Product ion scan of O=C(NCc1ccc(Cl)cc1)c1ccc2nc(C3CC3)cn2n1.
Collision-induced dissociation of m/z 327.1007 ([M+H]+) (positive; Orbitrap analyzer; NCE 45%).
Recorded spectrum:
HIGH [> 30 %]:
125.0150 [C7H6Cl+]	160.0867 [C9H10N3+]
MID [5–30 %]:
82.0650	132.0554 [C7H6N3+]	327.1005 [C17H16ClN4O+]
